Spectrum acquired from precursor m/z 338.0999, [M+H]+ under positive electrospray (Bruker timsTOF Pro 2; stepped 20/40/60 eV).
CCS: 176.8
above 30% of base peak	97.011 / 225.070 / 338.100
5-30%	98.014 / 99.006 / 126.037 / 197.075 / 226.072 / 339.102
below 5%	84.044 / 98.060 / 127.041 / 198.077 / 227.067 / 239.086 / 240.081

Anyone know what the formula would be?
C15H19N3O2S2
Structural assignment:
Cc1csc(C2CN(CC(=O)NCc3cccs3)CCO2)n1
